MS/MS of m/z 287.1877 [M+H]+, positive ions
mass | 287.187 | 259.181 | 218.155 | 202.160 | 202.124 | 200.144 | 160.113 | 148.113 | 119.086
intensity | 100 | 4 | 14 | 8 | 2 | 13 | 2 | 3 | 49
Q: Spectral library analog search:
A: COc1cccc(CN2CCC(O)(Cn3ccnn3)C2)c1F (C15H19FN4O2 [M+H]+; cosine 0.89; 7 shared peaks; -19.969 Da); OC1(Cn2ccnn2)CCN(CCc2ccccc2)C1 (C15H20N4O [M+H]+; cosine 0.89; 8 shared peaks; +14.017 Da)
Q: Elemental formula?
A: C16H22N4O
Q: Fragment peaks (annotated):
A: 218.155 C14H20NO+; 202.160 C14H20N+; 200.144 C14H18N+; 119.086 C9H11+
Q: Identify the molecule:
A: 1-[2-(4-methylphenyl)ethyl]-3-[(1H-1,2,3-triazol-1-yl)methyl]pyrrolidin-3-ol
Q: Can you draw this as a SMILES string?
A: Cc1ccc(CCN2CCC(O)(Cn3ccnn3)C2)cc1
Q: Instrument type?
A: Bruker timsTOF Pro 2
Q: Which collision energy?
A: 20 eV
Q: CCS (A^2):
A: 165.5
